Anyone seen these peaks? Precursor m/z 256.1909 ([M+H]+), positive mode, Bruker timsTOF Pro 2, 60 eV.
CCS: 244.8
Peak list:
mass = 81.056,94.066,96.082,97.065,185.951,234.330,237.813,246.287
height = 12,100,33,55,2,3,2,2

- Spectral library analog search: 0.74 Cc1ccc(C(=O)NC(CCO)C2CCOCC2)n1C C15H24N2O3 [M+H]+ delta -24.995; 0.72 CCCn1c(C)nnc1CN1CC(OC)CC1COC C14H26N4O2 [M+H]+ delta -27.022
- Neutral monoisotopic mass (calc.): 255.1834
- Elemental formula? C14H25NO3
- Identify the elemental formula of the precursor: C14H26NO3+
- Fragmentation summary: 97.065 C6H9O+, 96.082 C6H10N+, 94.066 C6H8N+
- Structure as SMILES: O=C(CC1CCCCC1)NCC1(O)CCOCC1
